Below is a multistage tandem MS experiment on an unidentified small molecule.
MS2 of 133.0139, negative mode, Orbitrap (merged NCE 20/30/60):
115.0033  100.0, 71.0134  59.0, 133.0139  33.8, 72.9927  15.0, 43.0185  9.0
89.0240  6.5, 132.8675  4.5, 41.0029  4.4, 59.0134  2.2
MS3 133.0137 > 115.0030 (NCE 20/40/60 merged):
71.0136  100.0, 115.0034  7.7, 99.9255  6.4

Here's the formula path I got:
C4H5O5- -(H2O)-> C4H3O4-
{"adduct": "[M-H]-", "formula": "C4H6O5", "class": "Beta hydroxy acids and derivatives", "smiles": "O=C(O)CC(O)C(=O)O", "name": "malic acid"}
